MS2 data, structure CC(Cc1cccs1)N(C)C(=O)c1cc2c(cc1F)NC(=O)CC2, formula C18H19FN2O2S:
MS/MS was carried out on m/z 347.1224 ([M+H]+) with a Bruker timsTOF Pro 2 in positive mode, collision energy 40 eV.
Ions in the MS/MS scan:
strong (>30%): 192.046 [C10H7FNO2+] 97.011 [C5H5S+]
medium (5-30%): 223.089 [C11H12FN2O2+] 125.042 [C7H9S+]
weak (<5%): 166.066 [C9H9FNO+] 164.051 [C9H7FNO+] 136.057 [C8H7FN+] 91.055 [C7H7+]
CCS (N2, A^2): 177.9
